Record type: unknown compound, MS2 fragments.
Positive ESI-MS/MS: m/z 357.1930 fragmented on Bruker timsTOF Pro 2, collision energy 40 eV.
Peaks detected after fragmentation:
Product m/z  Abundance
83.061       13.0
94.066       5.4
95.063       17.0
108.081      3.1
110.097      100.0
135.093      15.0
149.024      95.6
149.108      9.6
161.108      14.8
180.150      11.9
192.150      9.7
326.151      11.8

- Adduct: [M+H]+
- what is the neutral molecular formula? C19H24N4O3
- Output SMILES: CN1CCCC(CNC(=O)c2cccc3c2OCO3)C1c1cncn1C
